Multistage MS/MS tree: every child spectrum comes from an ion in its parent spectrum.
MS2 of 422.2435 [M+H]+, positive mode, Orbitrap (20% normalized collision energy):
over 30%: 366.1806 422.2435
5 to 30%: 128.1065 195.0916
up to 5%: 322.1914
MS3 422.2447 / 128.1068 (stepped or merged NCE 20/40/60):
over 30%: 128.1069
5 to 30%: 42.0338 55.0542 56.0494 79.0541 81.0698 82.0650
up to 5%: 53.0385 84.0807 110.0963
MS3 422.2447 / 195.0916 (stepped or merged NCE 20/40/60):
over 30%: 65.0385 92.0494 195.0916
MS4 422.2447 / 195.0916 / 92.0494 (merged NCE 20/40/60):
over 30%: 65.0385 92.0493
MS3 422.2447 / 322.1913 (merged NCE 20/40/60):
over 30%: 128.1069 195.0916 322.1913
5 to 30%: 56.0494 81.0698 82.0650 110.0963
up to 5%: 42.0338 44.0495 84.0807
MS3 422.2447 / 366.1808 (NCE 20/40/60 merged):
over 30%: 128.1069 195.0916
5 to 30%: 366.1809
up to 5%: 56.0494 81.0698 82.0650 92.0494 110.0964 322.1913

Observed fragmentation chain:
C25H32N3O3+, minus C18H18N2O2 gives C7H14NO+
C25H32N3O3+, minus C12H21NO3 gives C13H11N2+, minus C7H5N gives C6H6N+
C25H32N3O3+, minus C5H8O2 gives C20H24N3O+
C25H32N3O3+, minus C4H8 gives C21H24N3O3+
{"formula": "C25H31N3O3", "smiles": "CC(C)(C)OC(=O)N1CCC(C(CO)n2c(-c3ccccc3)nc3ccccc32)CC1"}
